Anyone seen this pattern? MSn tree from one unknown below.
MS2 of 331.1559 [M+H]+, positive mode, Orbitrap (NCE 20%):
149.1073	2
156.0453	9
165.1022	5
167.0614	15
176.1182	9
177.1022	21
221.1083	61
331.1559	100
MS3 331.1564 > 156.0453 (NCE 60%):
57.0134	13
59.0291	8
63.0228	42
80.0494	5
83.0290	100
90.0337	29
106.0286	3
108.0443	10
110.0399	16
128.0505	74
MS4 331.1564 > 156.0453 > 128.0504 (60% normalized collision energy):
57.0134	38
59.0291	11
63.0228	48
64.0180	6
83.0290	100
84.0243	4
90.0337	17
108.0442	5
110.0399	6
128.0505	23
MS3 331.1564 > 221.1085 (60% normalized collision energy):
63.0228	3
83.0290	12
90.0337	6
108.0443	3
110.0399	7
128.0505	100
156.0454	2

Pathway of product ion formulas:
C17H20FN4O2+ -(C5H6N2O)-> C12H14FN2O+
1. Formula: C17H19FN4O2
2. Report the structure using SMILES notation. Cc1ccc(OCC2CCN(C(=O)c3cc(C)c(F)cn3)C2)nn1
